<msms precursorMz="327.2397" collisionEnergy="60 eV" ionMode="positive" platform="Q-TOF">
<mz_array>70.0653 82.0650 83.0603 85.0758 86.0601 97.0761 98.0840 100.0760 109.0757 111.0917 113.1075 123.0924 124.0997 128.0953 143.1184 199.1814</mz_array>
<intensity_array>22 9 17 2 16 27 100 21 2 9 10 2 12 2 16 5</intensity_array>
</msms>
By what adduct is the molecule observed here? [M+H]+. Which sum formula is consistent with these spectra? C16H30N4O3. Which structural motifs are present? alcohol; methoxy; tertiary amine; piperazine. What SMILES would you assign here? COCCc1noc(CN2CCN(CC(O)C(C)(C)C)CC2)n1.
